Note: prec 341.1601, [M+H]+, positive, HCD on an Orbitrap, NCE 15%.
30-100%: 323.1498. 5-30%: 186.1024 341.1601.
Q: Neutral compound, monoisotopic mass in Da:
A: 340.1535
Q: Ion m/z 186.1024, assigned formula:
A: C11H12N3+
Q: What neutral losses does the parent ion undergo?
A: H2O (water) to 323.1498
Q: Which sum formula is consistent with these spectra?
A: C18H20N4O3
Q: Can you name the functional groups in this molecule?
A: amide; alcohol; benzene ring; pyrazole
Q: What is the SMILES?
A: c1(C(O)CNC(=O)Cc2c(C)noc2C)ccc(-n2cccn2)cc1
